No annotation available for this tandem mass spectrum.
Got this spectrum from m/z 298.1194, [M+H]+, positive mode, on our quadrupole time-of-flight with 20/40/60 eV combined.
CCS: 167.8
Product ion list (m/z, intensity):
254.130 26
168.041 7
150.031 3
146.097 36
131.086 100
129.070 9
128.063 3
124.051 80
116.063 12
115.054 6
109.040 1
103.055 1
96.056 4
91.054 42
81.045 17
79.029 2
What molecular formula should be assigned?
C16H15N3O3
Which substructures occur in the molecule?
carboxylic acid; amide; benzene ring
What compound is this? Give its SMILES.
O=C(O)c1nccnc1C(=O)NC1CCCc2ccccc21
